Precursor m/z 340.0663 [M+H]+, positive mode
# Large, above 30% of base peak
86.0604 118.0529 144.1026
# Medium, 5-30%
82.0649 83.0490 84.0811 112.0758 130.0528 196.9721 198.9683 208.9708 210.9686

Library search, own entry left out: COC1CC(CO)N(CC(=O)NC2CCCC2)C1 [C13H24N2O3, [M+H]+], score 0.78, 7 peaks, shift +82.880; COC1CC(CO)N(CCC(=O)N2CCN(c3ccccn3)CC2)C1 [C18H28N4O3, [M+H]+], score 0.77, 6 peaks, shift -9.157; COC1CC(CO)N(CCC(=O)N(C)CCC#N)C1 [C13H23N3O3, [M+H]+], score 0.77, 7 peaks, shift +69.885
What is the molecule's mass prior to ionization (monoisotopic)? 339.0582
Identify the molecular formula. C14H18BrN3O2
Note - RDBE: 7
Report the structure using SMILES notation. COC1CC(CO)N(Cc2nc3cc(Br)ccc3[nH]2)C1
Instrument: Bruker timsTOF Pro 2
Collision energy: 60 eV
Collision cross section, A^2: 170.7
